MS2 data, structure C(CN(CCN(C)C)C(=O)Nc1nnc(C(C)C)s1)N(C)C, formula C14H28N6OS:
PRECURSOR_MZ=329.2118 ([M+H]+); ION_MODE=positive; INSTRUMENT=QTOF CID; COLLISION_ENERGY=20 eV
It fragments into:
pk 160.1814 100 = C8H22N3+
pk 115.1236 15 = C6H15N2+
pk 284.1546 12 = C12H22N5OS+
pk 72.0816 9 = C4H10N+
pk 186.1607 7 = C9H20N3O+
pk 329.2126 3 = C14H29N6OS+
